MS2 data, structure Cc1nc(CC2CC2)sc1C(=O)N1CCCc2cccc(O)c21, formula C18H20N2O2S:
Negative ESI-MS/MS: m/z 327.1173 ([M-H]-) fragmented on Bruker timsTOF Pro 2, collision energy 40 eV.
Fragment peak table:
282.139 8
281.144 8
152.054 6
148.076 100
120.044 36
70.995 94
CCS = 265.7
